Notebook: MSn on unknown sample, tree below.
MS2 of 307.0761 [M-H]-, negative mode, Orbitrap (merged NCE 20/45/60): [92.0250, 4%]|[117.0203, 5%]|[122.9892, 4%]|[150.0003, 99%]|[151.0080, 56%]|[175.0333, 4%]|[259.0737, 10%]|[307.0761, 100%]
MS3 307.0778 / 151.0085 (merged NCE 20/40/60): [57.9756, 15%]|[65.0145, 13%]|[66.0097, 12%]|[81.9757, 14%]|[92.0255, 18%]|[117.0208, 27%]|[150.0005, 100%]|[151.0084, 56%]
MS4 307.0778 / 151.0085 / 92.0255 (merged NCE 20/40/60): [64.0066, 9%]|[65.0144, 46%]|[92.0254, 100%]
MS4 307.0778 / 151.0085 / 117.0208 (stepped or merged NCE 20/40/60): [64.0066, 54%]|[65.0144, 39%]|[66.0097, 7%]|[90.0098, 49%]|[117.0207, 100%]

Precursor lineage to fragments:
C15H11N6S-, minus C10H8N2 gives C5H3N4S-, minus CHNS gives C4H2N3-
C15H11N6S-, minus C10H8N2 gives C5H3N4S-, minus H2S gives C5HN4-
FORMULA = C15H12N6S
SMILES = c1(C)nc2ccccc2nc1CSc1ncnc2nc[nH]c12
